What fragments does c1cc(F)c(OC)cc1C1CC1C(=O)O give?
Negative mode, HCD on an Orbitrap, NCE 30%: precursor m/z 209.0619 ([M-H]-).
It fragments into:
strong (>30%): 115.0551 135.0614
medium (5-30%): 101.0395 129.0344 133.0457 149.0405 150.0484 165.0718 179.0513 209.0618
weak (<5%): 95.0301 111.0250 119.0501 121.0456 133.0656 147.0448
